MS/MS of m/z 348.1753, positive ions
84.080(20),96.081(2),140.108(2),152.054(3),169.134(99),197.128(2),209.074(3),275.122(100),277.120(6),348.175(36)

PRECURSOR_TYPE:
[M+H]+
Neutral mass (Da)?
347.1667
Write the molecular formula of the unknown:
C18H25N3O2S
Elemental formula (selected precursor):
C18H26N3O2S+
Annotated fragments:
275.122 C15H19N2OS+; 209.074 C10H13N2OS+; 169.134 C9H17N2O+; 152.054 C8H10NS+; 84.080 C5H10N+
Which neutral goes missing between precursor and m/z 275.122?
C3H7NO
Identify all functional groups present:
amide; secondary amine; thioether; benzene ring
Molecular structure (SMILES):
CCNC(=O)C1(NCC(=O)N2CCSc3ccccc32)CCCC1
Which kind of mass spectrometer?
Bruker timsTOF Pro 2
CE:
20 eV
Collision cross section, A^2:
182.2
